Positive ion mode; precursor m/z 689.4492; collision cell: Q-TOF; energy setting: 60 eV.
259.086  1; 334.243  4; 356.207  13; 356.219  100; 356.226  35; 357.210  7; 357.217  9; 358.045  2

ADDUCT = [2M+Na]+
FORMULA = C20H31NO3
